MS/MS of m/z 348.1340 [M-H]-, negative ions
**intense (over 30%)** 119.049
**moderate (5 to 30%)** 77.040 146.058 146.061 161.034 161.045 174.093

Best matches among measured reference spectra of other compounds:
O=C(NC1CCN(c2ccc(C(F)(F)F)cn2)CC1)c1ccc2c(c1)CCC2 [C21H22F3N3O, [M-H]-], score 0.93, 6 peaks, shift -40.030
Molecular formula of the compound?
C18H18F3N3O
Which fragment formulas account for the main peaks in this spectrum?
174.093 C11H12NO-; 161.034 C6H4F3N2-; 146.061 C9H8NO-; 119.049 C8H7O-; 77.040 C6H5-
What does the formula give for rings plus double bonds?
10
Structural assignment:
O=C(NC1CCN(c2ccc(C(F)(F)F)cn2)CC1)c1ccccc1
Instrument:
Bruker timsTOF Pro 2
Collision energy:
60 eV
Collision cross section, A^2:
185.8
